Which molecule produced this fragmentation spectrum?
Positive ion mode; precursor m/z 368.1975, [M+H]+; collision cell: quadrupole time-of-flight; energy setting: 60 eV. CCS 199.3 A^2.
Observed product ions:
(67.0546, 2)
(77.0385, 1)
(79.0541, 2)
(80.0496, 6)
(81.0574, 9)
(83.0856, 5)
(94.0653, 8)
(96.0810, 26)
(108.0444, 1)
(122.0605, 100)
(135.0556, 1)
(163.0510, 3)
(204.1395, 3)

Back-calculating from [M+H]+, 368.1975 - 1.0073 yields a neutral mass of 367.1902 Da.
For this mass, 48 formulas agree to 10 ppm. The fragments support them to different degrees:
C14H25N9OS -0.1 ppm, 100%
C18H26FN3O4 -1.4 ppm, 100%
C21H25N3O3 +1.7 ppm, 100%
C19H30NO4P -2.8 ppm, 100%
Tie-break: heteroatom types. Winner C21H25N3O3 (+1.7 ppm, RDBE 11); runner-up C14H25N9OS needs more element kinds.
How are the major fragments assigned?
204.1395 C13H18NO+, loss of C8H8N2O2
122.0605 C7H8NO+, loss of C14H18N2O2
96.0810 C6H10N+, loss of C15H16N2O3
94.0653 C6H8N+, loss of C15H18N2O3
83.0856 C6H11+, loss of C15H15N3O3
81.0574 C5H7N+, loss of C16H19N2O3
80.0496 C5H6N+, loss of C16H20N2O3
Substructures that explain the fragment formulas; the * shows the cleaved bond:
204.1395 *C(=O)c1cc(C)n(C2CCCCC2)c1C
122.0605 *C(=O)c1cc(C)n(*)c1C
96.0810 *c1cc(C)n(*)c1C
94.0653 *c1cc(C)n(*)c1C
Best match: 1-cyclohexyl-2,5-dimethyl-N-(3-oxo-3,4-dihydro-2H-1,4-benzoxazin-6-yl)-1H-pyrrole-3-carboxamide (C21H25N3O3), SMILES Cc1cc(C(=O)Nc2ccc3c(c2)NC(=O)CO3)c(C)n1C1CCCCC1
